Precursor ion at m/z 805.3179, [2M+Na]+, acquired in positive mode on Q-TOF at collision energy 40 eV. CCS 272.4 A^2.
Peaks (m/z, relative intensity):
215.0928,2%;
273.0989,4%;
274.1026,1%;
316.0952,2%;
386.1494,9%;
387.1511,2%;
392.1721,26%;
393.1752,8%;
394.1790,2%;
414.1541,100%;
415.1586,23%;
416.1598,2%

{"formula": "C21H21N5O3", "smiles": "O=C(Cn1nnc(-c2cccc(C(=O)OC(C)C)c2)n1)N1CCc2ccccc21"}
